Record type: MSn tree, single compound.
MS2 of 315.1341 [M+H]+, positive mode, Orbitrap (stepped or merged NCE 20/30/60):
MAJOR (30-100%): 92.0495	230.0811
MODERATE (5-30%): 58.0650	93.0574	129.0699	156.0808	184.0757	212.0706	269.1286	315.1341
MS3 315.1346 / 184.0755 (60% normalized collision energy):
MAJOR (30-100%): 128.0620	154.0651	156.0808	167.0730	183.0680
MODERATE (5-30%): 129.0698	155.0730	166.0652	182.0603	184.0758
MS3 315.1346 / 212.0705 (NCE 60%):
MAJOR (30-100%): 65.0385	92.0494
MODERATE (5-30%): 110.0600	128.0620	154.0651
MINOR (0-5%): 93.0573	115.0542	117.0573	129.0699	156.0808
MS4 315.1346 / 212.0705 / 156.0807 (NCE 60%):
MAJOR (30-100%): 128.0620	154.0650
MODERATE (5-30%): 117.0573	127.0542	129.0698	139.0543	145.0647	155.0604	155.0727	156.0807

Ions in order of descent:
C17H19N2O4+, minus C5H9NO3 gives C12H10NO+
C17H19N2O4+, minus C4H9NO2 gives C13H10NO2+, minus C2O2 gives C11H10N+
Top-ranked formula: C17H18N2O4
Predicted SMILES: O(Cc1cccnc1)c1cccc(C(=O)NC(C)(C)C(=O)O)c1
